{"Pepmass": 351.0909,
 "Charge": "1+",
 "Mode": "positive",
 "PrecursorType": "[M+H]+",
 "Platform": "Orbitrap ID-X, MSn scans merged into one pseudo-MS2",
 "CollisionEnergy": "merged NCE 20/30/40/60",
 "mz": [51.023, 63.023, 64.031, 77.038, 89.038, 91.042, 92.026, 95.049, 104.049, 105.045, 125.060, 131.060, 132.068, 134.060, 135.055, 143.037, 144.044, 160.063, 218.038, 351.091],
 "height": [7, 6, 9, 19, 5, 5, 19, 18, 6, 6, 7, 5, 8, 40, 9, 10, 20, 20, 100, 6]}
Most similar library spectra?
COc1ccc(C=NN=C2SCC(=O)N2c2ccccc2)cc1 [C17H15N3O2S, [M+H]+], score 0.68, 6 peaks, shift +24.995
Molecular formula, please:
C18H14N4O2S
Fragment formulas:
218.038 C10H8N3OS+, 134.060 C8H8NO+, 104.049 C7H6N+, 95.049 C6H7O+, 92.026 C6H4O+, 77.038 C6H5+, 64.031 C5H4+, 63.023 C5H3+
Peaks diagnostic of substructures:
77.038 = phenyl
Translate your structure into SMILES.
COc1ccc(C2Nn3c(nnc3-c3cc4ccccc4o3)S2)cc1
Chemical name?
4-[3-(1-benzofuran-2-yl)-5,6-dihydro[1,2,4]triazolo[3,4-b][1,3,4]thiadiazol-6-yl]phenyl methyl ether
